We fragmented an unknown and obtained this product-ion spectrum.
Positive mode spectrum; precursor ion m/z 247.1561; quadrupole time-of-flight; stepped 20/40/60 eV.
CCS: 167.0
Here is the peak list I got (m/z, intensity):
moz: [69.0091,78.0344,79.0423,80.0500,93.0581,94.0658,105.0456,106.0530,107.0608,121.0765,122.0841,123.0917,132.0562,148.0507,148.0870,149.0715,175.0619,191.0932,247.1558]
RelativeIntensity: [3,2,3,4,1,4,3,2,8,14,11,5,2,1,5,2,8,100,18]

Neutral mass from [M+H]+: 247.1561 - 1.0073 = 246.1488 Da.
How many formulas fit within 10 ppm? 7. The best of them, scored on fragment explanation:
C10H19FN4O2 -1.5 ppm, 17%
C13H18N4O +3.1 ppm, 100%
C11H23N2O2P -3.6 ppm, 17%
C13H26S2 +5.0 ppm, 61%
C8H18F4N4 +8.4 ppm, 1%
The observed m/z 121.0765 matches C7H9N2+, which is contained in C13H18N4O and absent from C13H26S2.
Scoring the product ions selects C13H18N4O (mass error +3.1 ppm, RDBE 7).
Here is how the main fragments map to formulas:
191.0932 C9H11N4O+, loss of butene (C4H8)
175.0619 C8H7N4O+, loss of C5H12
123.0917 C7H11N2+, loss of C6H8N2O
122.0841 C7H10N2+, loss of C6H9N2O
121.0765 C7H9N2+, loss of C6H10N2O
107.0608 C6H7N2+, loss of C7H12N2O
80.0500 C5H6N+, loss of C8H13N3O
Everything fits CN(C)c1cncc(-c2nc(C(C)(C)C)no2)c1, a C13H18N4O molecule.
